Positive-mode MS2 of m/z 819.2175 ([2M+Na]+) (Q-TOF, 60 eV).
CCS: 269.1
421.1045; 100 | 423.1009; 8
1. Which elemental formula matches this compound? C20H19ClN4O3
